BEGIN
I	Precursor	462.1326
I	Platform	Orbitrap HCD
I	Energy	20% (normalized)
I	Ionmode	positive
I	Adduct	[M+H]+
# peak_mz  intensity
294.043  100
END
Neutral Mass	461.1255
Formula	C24H20ClN5O3
Fragments	294.043 C16H9ClN3O+
Smiles	COc1ccc(CNC(=O)c2cc(-c3cncc(Cl)c3)cnc2-c2ccccn2)nc1OC
